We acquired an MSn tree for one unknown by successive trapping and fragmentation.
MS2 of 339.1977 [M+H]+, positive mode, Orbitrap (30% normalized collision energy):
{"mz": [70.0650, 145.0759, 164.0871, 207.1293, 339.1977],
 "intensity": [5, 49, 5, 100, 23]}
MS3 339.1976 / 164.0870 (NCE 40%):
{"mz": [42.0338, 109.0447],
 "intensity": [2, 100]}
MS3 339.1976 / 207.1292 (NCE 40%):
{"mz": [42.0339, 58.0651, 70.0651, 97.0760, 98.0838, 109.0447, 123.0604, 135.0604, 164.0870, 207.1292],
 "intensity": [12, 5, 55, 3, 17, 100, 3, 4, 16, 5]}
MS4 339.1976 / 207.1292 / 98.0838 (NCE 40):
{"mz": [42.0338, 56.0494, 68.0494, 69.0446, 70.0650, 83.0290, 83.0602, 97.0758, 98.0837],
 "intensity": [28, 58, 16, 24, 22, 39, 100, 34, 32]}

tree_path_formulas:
C20H24FN4+, minus C10H13N3 gives C10H11FN+
C20H24FN4+, minus C8H8N2 gives C12H16FN2+, minus C7H6F gives C5H10N2+
Question: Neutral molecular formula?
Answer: C20H23FN4
Question: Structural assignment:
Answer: Cn1c(CN2CCN(Cc3cccc(F)c3)CC2)nc2ccccc21
